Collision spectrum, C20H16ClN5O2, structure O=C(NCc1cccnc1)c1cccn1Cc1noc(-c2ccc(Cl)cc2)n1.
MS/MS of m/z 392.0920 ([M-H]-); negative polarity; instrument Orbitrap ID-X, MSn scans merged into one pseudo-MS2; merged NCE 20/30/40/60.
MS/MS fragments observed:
strong (>30%): 41.9981 66.0347 200.0827
medium (5-30%): 121.0403 392.0910
weak (<5%): 78.0349 135.0193
